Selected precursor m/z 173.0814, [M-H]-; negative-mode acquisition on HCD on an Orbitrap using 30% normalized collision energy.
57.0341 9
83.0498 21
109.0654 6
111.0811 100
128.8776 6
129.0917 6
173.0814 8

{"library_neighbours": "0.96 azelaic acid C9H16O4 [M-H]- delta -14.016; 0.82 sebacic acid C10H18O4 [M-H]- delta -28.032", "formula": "C8H14O4", "neutral_losses": "CO2 (carbon dioxide) to 129.0917", "np_class": "Fatty acids; Fatty Acids and Conjugates; Dicarboxylic acids", "smiles": "C(CCCCCC(=O)O)C(=O)O", "name": "Octanedioic acid"}
